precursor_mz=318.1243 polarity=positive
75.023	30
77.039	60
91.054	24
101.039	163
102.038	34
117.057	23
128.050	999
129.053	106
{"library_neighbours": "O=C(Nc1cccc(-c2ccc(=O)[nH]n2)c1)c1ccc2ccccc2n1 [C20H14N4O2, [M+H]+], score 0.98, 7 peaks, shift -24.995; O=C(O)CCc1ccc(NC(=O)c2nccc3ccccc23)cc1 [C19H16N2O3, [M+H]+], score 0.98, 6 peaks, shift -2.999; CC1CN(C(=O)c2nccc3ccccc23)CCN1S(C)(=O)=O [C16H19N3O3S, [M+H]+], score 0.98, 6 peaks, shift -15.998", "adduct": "[M+H]+", "candidate_formulas": "C19H15N3O2 (+1.9 ppm), C11H16F5N3O2 (+2.4 ppm), C12H25Cl2NO4 (+3.0 ppm), C13H26Cl2FNS (+7.3 ppm), C14H13F2N7 (-9.5 ppm); 50 CHNOPSFCl formulas within 10 ppm", "formula": "C19H15N3O2", "fragments": "128.050 C9H6N+; 101.039 C8H5+; 77.039 C6H5+", "smiles": "O=C1CCc2cc(NC(=O)c3ccc4ccccc4n3)ccc2N1", "instrument": "Bruker timsTOF Pro 2", "collision_energy": "60 eV", "ccs": "182.0"}
